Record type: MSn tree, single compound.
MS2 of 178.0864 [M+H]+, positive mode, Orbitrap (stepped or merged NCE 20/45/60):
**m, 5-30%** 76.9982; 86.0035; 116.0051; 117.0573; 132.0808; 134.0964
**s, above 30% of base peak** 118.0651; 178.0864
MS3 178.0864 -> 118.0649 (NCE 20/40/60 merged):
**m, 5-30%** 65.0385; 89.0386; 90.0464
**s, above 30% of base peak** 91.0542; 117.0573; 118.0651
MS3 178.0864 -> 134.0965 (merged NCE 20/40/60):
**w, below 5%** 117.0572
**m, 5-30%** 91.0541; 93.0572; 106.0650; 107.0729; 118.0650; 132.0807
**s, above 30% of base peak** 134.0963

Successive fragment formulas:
C10H12NO2+ -(C2H4O2)-> C8H8N+
C10H12NO2+ -(CO2)-> C9H12N+
Formula	C10H11NO2
Smiles	Cc1ccncc1C1CC1C(=O)O
